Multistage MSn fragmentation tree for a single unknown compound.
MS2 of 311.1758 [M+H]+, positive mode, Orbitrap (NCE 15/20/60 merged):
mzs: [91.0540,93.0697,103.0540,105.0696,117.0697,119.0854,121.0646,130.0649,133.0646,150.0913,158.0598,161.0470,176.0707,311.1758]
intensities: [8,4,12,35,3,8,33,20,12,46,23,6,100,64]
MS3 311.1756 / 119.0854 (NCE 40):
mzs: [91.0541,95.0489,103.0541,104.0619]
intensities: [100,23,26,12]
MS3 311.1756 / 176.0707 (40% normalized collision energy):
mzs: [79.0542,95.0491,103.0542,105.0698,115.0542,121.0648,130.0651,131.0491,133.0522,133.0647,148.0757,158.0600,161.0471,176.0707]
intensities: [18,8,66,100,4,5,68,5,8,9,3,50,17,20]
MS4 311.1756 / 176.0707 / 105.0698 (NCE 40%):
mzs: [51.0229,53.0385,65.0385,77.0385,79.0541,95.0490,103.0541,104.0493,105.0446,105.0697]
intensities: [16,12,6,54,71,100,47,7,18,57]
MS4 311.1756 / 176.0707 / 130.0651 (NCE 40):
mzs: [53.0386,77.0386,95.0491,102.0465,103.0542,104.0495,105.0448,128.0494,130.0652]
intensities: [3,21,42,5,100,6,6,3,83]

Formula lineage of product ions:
C19H23N2O2+, minus C10H12N2O2 gives C9H11+
C19H23N2O2+, minus C9H13N gives C10H10NO2+, minus C2HNO2 gives C8H9+
C19H23N2O2+, minus C9H13N gives C10H10NO2+, minus CH2O2 gives C9H8N+
Assigned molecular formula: C19H22N2O2
What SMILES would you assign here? Cc1cccc(CCNC(=O)N2CCc3ccc(O)cc3C2)c1
